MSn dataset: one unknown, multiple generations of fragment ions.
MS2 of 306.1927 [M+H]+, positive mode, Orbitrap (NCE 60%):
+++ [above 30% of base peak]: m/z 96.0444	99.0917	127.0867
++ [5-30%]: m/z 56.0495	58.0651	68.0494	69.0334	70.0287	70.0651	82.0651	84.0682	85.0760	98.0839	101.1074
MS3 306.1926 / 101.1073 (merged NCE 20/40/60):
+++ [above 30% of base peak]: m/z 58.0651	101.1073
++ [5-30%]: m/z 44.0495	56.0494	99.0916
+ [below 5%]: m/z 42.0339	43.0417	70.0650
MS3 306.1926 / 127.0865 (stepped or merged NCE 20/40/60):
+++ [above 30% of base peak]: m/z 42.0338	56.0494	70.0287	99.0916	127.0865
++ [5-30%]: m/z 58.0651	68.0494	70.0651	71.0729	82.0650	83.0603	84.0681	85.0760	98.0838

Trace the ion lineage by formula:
C15H24N5O2+, minus C10H11N3O2 gives C5H13N2+
C15H24N5O2+, minus C9H13N3O gives C6H11N2O+
1. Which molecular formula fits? C15H23N5O2
2. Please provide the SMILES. Cc1ccc(OC2CCN(C(=O)N3CCN(C)CC3)C2)nn1
